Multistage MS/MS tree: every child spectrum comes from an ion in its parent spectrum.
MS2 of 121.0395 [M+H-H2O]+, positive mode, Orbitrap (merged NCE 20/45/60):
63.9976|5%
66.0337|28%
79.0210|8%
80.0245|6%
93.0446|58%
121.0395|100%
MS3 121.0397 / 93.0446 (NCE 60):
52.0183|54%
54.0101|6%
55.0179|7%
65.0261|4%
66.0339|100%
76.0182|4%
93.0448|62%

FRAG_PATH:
C6H5N2O+, minus CO gives C5H5N2+
{"formula": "C6H6N2O2", "class": "Imidazoles", "smiles": "C(=O)(O)C=Cc1cnc[nH]1", "name": "urocanic acid"}
